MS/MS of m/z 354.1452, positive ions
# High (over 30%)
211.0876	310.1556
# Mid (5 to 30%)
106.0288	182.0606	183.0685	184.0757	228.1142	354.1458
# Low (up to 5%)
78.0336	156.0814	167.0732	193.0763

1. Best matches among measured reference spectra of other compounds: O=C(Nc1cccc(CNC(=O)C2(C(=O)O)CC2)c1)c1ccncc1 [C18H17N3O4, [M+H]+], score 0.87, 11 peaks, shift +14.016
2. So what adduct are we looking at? [M+H]+
3. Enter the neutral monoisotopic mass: 353.1376
4. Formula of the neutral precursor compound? C19H19N3O4
5. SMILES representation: O=C(Nc1cccc(CNC(=O)C2(C(=O)O)CCC2)c1)c1ccncc1
6. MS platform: Bruker timsTOF Pro 2
7. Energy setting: stepped 20/40/60 eV
8. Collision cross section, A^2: 175.4
